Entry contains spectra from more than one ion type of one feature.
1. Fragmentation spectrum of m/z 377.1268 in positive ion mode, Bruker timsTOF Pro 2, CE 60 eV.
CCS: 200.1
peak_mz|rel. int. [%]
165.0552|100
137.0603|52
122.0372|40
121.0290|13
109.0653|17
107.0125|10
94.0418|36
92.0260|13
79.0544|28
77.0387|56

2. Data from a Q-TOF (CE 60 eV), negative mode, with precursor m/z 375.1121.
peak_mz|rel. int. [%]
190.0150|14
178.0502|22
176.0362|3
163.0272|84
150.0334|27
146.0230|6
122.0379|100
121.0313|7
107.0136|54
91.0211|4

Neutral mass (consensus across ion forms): 376.1195 from 377.1268 as [M+H]+; 376.1194 from 375.1121 as [M-H]-
1. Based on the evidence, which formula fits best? C19H21ClN2O4
2. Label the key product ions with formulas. from the [M-H]- precursor, 178.0502 C9H8NO3-, 176.0362 C9H6NO3-, 146.0230 C8H4NO2-, 121.0313 C7H5O2-
3. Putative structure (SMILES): COc1ccc(C(=O)NCC(=O)NCc2cc(Cl)ccc2C)cc1OC
